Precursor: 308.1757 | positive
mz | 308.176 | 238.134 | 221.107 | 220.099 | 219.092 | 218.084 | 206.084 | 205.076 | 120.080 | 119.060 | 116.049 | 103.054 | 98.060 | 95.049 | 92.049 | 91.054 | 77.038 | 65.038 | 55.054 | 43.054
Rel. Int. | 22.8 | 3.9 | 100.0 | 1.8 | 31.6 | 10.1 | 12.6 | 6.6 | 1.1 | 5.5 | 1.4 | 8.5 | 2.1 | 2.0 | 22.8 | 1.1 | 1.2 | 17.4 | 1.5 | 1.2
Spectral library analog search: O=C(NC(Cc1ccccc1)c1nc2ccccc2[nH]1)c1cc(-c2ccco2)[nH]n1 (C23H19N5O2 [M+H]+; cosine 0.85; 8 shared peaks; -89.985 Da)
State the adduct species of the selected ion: [M+H]+
Possible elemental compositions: C19H21N3O (-0.1 ppm), C16H22FN3O2 (-3.8 ppm), C12H18FN9 (+4.9 ppm); 8 CHNOPSFCl formulas within 5 ppm
What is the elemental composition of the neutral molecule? C19H21N3O
What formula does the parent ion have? C19H22N3O+
SMILES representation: c1cccc2nc(C(Cc3ccccc3)NC(=O)C(C)C)[nH]c12
MS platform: Orbitrap ID-X, MSn scans merged into one pseudo-MS2
Which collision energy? merged NCE 20/30/40/60
